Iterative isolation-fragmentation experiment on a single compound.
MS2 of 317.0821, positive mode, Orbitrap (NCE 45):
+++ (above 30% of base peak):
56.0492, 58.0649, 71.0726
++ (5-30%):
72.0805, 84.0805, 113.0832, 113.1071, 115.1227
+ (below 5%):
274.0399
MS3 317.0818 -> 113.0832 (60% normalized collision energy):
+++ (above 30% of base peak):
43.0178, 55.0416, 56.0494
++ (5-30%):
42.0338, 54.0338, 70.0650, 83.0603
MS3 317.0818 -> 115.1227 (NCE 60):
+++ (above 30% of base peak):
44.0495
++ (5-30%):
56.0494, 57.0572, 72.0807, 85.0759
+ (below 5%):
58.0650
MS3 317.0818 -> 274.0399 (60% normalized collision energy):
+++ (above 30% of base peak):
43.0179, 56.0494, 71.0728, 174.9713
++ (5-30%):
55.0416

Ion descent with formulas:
C14H19Cl2N2O2+ -(C8H8Cl2NO)-> C6H11NO+
C14H19Cl2N2O2+ -(C8H4Cl2O2)-> C6H15N2+
C14H19Cl2N2O2+ -(C2H5N)-> C12H14Cl2NO2+
ADDUCT: [M+H]+
FORMULA: C14H18Cl2N2O2
SMILES: CCN1CCN(C(=O)COc2ccc(Cl)cc2Cl)CC1
